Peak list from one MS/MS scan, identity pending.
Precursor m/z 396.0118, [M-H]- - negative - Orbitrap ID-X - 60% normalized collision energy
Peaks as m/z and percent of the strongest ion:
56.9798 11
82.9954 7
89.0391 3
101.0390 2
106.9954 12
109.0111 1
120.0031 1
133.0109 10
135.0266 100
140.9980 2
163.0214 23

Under [M-H]-, neutral M equals 396.0118 + 1.0073 = 397.0191 Da.
Accurate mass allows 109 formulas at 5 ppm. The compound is C17H16ClNO4S2 (-4.7 ppm, 10 rings plus double bonds).
Fragment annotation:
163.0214 C9H7OS-, loss of C8H8ClNO3S
135.0266 C8H7S-, loss of C9H8ClNO4S
133.0109 C8H5S-, loss of C9H10ClNO4S
106.9954 C6H3S-, loss of C11H12ClNO4S
89.0391 C7H5-, loss of C10H10ClNO4S2
82.9954 C4H3S-, loss of C13H12ClNO4S
Annotated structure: 3-chloro-N-[2-(furan-2-yl)-2-(thiophen-2-yl)ethyl]-4-methoxybenzene-1-sulfonamide (C17H16ClNO4S2), COc1ccc(S(=O)(=O)NCC(c2ccco2)c2cccs2)cc1Cl
